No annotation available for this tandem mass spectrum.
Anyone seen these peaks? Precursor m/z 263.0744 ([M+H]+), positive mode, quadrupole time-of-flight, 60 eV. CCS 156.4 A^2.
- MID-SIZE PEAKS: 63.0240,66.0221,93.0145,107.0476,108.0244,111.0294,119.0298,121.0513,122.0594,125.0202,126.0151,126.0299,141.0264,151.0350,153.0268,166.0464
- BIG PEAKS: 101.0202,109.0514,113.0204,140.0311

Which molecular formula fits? C12H8F2N4O. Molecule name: 7-(3,4-difluorophenoxy)-5-methyl-[1,2,4]triazolo[1,5-a]pyrimidine. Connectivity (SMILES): Cc1cc(Oc2ccc(F)c(F)c2)n2ncnc2n1.
